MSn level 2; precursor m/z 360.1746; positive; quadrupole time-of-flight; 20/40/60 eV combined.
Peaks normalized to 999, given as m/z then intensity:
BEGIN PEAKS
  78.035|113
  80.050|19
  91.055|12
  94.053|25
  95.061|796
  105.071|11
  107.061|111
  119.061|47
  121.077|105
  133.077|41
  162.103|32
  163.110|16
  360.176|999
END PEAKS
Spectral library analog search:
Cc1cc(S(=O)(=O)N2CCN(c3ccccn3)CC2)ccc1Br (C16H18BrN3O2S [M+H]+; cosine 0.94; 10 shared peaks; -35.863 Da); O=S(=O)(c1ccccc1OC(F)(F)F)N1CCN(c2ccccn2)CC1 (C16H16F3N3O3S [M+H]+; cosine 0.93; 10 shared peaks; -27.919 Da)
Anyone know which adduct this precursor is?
[M+H]+
What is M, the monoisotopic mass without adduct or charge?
359.1667
Provide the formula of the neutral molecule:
C19H25N3O2S
Identify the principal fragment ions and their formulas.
107.061 C6H7N2+; 95.061 C5H7N2+; 78.035 C5H4N+
Structure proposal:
CCC(C)c1ccc(S(=O)(=O)N2CCN(c3ccccn3)CC2)cc1
